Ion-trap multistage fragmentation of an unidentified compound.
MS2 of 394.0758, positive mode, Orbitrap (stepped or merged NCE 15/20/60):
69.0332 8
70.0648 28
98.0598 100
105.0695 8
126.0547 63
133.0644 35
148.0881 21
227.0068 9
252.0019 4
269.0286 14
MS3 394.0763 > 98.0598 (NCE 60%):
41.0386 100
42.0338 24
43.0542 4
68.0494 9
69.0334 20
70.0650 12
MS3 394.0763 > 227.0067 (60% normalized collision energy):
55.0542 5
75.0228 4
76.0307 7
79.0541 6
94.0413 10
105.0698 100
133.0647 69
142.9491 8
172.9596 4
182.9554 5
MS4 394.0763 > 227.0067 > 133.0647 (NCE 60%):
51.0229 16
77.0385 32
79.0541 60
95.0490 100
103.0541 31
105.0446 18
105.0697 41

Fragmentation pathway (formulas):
C17H21BrN3O3+ -(C12H13BrN2O2)-> C5H8NO+
C17H21BrN3O3+ -(C7H9N3O2)-> C10H12BrO+
How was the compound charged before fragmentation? [M+H]+. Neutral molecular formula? C17H20BrN3O3. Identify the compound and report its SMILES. CC(C)C(Oc1ccc(Br)cc1)c1noc(CN2CCCC2=O)n1.
